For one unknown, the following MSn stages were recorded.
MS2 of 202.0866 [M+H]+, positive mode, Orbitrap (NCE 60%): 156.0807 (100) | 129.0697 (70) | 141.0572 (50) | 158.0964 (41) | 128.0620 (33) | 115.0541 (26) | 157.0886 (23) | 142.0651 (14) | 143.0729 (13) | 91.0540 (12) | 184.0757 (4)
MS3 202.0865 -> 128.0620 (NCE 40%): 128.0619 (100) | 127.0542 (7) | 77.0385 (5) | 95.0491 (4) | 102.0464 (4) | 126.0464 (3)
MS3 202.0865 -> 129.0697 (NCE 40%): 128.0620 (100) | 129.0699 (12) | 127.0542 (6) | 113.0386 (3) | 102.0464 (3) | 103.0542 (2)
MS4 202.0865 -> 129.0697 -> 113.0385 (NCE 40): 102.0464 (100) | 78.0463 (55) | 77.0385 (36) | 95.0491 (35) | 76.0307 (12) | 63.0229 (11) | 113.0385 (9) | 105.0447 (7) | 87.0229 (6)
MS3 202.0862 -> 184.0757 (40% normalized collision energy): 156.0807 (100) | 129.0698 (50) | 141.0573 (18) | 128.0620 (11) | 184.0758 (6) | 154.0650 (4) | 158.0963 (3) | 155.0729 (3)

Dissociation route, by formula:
C12H12NO2+ -(H2O)-> C12H10NO+
Chemical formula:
C12H11NO2
What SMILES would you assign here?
Cc1ccc2cc(C(=O)O)c(C)nc2c1
